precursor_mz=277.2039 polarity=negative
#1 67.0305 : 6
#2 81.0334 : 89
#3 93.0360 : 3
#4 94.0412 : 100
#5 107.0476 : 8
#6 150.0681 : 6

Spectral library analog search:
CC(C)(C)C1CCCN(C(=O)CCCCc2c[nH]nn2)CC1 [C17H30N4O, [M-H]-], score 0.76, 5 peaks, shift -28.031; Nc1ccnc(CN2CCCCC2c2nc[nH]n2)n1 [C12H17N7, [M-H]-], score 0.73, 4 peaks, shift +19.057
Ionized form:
[M-H]-
Formula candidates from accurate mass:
C15H26N4O (+1.9 ppm), C12H27FN4O2 (-2.3 ppm), C13H31N2O2P (-4.1 ppm); 6 CHNOPSFCl formulas within 10 ppm
Which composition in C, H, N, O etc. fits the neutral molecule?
C15H26N4O
Enter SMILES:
C1(C)CCC(N(C)C(=O)CCCCc2c[nH]nn2)CC1
MS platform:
Bruker timsTOF Pro 2
Which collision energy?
60 eV
Collision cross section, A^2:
167.8
